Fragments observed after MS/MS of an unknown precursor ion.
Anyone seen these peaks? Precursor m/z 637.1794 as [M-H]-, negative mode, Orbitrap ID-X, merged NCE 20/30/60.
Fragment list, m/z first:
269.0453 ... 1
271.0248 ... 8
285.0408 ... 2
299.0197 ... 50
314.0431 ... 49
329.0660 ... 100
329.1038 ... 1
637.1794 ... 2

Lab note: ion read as [M-H]-, so M = 637.1794 + 1.0073 = 638.1867 Da.
Neutral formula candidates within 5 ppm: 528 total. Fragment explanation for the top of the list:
C28H30ClF3N6O6 -0.1 ppm, 100%
C29H33F6O7P -0.2 ppm, 100%
C32H24F6N6O2 +0.3 ppm, 100%
C31H34N4O7S2 -0.3 ppm, 100%
C29H34O16 +3.1 ppm, 100%
Equal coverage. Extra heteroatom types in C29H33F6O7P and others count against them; C29H34O16 stands (+3.1 ppm, RDBE 13).
Formulas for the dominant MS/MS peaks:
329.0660 C17H13O7-, loss of C12H20O9
314.0431 C16H10O7-, loss of C13H23O9
299.0197 C15H7O7-, loss of C14H26O9
271.0248 C14H7O6-, loss of C15H26O10
The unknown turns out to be Ombuoside; its formula is C29H34O16 and its SMILES is COc1cc(O)c2c(=O)c(OC3OC(COC4OC(C)C(O)C(O)C4O)C(O)C(O)C3O)c(-c3ccc(OC)c(O)c3)oc2c1.
Is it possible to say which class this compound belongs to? Phenylpropanoids and polyketides / Flavonoids
Dominant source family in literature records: Cucurbitaceae
